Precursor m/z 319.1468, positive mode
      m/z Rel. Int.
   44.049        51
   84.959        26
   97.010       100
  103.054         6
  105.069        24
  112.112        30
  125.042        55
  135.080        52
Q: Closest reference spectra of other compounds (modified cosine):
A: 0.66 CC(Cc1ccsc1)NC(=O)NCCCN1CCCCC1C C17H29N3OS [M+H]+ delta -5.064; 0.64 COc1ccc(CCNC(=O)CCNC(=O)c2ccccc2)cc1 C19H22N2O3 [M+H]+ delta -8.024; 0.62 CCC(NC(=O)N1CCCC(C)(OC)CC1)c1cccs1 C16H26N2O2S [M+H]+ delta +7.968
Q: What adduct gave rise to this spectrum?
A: [M+H]+
Q: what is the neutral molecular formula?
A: C17H22N2O2S
Q: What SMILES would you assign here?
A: COc1ccc(CCNC(=O)NC(C)Cc2cccs2)cc1
Q: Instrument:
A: Orbitrap ID-X
Q: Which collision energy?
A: NCE 60
